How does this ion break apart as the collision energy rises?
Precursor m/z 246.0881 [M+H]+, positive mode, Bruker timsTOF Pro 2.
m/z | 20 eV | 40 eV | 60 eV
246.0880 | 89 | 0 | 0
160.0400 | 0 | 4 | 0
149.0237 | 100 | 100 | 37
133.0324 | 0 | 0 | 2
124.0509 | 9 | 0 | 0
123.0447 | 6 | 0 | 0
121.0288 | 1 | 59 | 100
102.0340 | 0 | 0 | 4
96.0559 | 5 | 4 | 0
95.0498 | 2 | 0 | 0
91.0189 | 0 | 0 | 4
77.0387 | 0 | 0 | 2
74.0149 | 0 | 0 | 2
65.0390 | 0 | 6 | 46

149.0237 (C8H5O3+) rules the low-energy spectrum, and 121.0288 (C7H5O2+) rules the high-energy one.
FRAGMENTS: 149.0237 C8H5O3+; 121.0288 C7H5O2+; 65.0390 C5H5+
FORMULA: C12H11N3O3
SMILES: Cn1cc(NC(=O)c2ccc3c(c2)OCO3)cn1
